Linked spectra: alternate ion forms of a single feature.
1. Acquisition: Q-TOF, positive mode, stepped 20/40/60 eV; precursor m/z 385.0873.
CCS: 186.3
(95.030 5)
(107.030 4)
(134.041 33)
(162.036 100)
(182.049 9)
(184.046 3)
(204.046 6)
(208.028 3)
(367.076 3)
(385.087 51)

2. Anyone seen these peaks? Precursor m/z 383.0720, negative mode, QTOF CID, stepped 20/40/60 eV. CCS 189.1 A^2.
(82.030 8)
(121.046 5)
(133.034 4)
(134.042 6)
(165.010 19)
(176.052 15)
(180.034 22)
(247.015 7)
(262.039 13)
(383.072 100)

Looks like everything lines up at 384.0800 from 385.0873 as [M+H]+, 384.0793 from 383.0720 as [M-H]- neutral.
1. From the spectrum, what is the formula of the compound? C19H14ClFN4O2
2. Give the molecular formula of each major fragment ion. from the [M+H]+ precursor, 367.076 C19H13ClFN4O+; 204.046 C11H7FNO2+; 162.036 C9H5FNO+; 134.041 C8H5FN+; 95.030 C6H4F+
3. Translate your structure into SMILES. Cc1onc(-c2ccc(F)cc2)c1C(=O)Nc1nc2cc(Cl)ccc2n1C
